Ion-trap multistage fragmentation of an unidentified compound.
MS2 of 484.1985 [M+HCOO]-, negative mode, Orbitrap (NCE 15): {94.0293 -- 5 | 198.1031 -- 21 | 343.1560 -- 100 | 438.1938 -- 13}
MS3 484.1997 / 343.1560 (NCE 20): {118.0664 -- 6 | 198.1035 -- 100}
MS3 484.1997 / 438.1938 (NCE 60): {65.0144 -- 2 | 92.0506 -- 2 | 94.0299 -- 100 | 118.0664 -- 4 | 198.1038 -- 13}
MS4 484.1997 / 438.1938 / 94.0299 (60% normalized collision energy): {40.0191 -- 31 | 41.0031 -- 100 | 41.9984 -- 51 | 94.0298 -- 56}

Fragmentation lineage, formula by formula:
C27H26N5O4-, minus C6H7NO3 gives C21H19N4O-
C27H26N5O4-, minus CH2O2 gives C26H24N5O2-, minus C21H20N4O gives C5H4NO-
{"formula": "C26H25N5O2", "smiles": "c1ccccc1C(Cn1ccccc1=O)NC(=O)Nc1cc(C2CC2)nn1-c1ccccc1"}
